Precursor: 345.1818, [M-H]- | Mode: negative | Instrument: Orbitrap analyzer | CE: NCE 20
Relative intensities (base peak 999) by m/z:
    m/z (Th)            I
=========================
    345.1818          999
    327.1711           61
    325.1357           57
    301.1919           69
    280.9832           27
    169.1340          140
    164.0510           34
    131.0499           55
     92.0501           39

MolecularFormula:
C19H26N2O4
Inferred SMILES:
CC(C)C(=O)NC1CCCN(C(=O)CCc2ccccc2C(=O)O)C1
